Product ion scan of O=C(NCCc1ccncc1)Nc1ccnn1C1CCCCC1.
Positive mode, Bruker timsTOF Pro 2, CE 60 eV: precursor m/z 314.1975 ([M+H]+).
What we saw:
strong (>30%): 106.0657 [C7H8N+]
medium (5-30%): 77.0388 [C6H5+] 110.0355 [C4H4N3O+]
weak (<5%): 78.0343 [C5H4N+] 93.0573 [C6H7N+]
Collision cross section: 182.6
